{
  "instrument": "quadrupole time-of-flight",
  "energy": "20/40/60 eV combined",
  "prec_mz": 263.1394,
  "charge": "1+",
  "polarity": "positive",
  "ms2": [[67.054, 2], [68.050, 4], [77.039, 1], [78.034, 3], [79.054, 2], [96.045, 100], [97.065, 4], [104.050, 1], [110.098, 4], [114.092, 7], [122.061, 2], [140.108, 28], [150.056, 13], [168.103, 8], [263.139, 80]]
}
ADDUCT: [M+H]+
FORMULA: C14H18N2O3
SMILES: CC(Oc1cccnc1)C(=O)N1CC2(CCOC2)C1
NAME: 1-{6-oxa-2-azaspiro[3.4]octan-2-yl}-2-(pyridin-3-yloxy)propan-1-one
